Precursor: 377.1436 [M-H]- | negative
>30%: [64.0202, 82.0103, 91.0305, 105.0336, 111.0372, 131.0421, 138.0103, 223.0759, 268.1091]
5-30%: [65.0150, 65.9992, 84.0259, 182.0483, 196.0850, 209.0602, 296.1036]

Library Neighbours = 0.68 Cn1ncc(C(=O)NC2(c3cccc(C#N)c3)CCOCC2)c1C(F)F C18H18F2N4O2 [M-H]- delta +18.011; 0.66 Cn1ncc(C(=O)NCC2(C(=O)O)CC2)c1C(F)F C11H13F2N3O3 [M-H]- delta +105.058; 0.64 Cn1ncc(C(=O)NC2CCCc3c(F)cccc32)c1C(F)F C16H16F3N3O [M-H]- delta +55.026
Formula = C18H20F2N4O3
Precursor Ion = C18H19F2N4O3-
Fragments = 296.1036 C16H14N3O3-, 268.1091 C15H14N3O2-, 182.0483 C11H6N2O-, 138.0103 C5HFN3O-, 131.0421 C5H5F2N2-, 91.0305 C5H3N2-
Smiles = Cc1ccc(NC(=O)c2cnn(C)c2C(F)F)cc1C(=O)N1CCOCC1
Instrument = Bruker timsTOF Pro 2
Collision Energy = 60 eV
Ccs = 190.5
